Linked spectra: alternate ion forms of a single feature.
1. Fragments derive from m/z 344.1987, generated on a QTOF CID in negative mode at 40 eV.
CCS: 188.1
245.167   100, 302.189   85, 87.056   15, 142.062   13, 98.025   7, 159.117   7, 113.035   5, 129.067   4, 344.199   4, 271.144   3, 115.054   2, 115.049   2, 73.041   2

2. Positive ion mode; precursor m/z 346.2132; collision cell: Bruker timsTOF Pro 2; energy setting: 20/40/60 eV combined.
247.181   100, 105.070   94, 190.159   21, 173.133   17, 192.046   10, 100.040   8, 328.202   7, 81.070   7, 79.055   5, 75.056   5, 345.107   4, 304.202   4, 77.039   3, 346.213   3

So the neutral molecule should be 345.2060 from 344.1987 as [M-H]-, 345.2059 from 346.2132 as [M+H]+.
Question: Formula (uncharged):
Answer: C19H27N3O3
Question: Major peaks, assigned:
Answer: from the [M-H]- precursor, 302.189 C17H24N3O2-; 245.167 C15H21N2O-; 142.062 C5H8N3O2-; 98.025 C4H4NO2-; 87.056 C3H7N2O-
Question: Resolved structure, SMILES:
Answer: N(CC1(c2cccc(C)c2)CCCC1)C(=O)CNC(=O)CNC(C)=O
